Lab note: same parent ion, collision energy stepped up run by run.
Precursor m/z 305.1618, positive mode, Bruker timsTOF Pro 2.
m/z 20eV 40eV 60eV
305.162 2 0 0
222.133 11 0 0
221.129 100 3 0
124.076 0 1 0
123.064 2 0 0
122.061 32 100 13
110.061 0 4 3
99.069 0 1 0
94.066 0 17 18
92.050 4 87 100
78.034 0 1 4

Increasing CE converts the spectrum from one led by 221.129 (C12H17N2O2+) to one led by 92.050 (C6H6N+).
Question: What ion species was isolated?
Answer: [M+H]+
Question: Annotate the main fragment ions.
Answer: 221.129 C12H17N2O2+; 122.061 C7H8NO+; 94.066 C6H8N+; 92.050 C6H6N+
Question: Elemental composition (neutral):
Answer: C15H20N4O3
Question: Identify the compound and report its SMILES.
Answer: COc1ncccc1CN1CCOC(C)C1c1nc(C)no1
